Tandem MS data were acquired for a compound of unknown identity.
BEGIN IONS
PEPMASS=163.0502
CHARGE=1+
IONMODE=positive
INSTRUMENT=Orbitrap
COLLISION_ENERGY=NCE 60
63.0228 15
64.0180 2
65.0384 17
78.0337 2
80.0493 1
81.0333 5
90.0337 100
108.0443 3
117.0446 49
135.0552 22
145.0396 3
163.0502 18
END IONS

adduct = [M+H]+
formula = C8H6N2O2
groups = carboxylic acid, pyridine, imidazole
smiles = O=C(O)c1cn2ccccc2n1
name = Imidazo[1,2-a]pyridine-2-carboxylic acid
